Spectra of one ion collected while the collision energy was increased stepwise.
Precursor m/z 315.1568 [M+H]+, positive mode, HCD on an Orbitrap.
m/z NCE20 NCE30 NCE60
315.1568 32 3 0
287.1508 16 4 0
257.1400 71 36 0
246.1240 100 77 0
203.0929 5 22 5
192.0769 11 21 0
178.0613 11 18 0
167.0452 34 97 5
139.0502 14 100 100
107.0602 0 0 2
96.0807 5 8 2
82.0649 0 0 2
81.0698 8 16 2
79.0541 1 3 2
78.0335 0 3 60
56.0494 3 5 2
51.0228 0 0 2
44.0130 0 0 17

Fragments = 246.1240 C13H16N3O2+; 192.0769 C9H10N3O2+; 178.0613 C8H8N3O2+; 81.0698 C6H9+; 78.0335 C5H4N+; 44.0130 CH2NO+
Formula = C15H18N6O2
Smiles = NC(=O)c1ccc(C(=O)N2CCCC(Cn3ccnn3)C2)nc1
